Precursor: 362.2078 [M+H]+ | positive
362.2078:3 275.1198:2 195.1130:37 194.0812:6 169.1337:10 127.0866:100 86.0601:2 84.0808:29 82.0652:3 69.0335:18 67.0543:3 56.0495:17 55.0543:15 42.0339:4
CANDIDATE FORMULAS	C12H27N9O2S (-0.9 ppm), C19H27N3O4 (+1.0 ppm), C17H32FN3S2 (-4.6 ppm), C14H27F4N3O3 (+4.6 ppm); 20 CHNOPSFCl formulas within 5 ppm
FORMULA	C19H27N3O4
DIAGNOSTIC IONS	84.0808 = tetrahydropyridinium (piperidine type)
GROUPS	amide; methoxy; urea; benzene ring; piperidine
SMILES	CCOc1cc(NC(=O)N2CCC(NC(=O)C3CC3)CC2)ccc1OC
INSTRUMENT	Orbitrap ID-X, MSn scans merged into one pseudo-MS2
COLLISION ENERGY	stepped or merged NCE 20/30/40/60
